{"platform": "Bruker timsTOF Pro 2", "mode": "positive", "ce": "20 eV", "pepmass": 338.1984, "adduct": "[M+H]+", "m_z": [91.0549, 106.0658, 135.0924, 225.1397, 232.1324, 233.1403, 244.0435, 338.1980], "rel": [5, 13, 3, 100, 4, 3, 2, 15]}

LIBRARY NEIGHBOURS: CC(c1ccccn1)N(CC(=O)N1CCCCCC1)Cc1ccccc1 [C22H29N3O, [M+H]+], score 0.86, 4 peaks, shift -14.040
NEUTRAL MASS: 337.1903
CANDIDATE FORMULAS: C19H23N5O (+2.6 ppm), C13H25F2N5O3 (-4.2 ppm), C12H28N5O4P (+9.6 ppm); 22 CHNOPSFCl formulas within 10 ppm
FORMULA: C19H23N5O
FRAGMENTS: 233.1403 C12H17N4O+; 232.1324 C12H16N4O+; 225.1397 C15H17N2+; 106.0658 C7H8N+; 91.0549 C7H7+
DIAGNOSTIC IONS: 91.0549 = benzyl/tropylium
GROUPS: tertiary amine; benzene ring; pyridine
SMILES: CC(c1ccccn1)N(Cc1ccccc1)Cc1nc(N(C)C)no1
